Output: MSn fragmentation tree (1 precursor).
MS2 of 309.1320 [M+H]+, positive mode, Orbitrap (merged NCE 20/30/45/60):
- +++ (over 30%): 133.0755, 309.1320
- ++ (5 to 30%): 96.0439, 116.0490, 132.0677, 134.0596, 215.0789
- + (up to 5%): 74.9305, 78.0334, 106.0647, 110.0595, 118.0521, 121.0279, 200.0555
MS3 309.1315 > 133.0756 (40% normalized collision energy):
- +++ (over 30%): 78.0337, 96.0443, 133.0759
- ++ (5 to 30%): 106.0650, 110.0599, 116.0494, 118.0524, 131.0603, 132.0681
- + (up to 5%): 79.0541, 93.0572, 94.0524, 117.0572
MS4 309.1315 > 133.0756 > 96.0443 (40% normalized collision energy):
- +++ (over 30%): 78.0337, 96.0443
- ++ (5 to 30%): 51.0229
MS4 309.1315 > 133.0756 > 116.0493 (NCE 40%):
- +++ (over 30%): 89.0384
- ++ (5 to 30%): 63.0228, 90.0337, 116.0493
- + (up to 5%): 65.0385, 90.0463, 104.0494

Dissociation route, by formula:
C15H16F3N4+ -(C7H7F3N2)-> C8H9N2+ -(H3N)-> C8H6N+
{"formula": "C15H15F3N4", "smiles": "CN(c1ccc(C(F)(F)F)cn1)C1CN(c2ccccn2)C1", "name": "N-methyl-N-[1-(pyridin-2-yl)azetidin-3-yl]-5-(trifluoromethyl)pyridin-2-amine"}
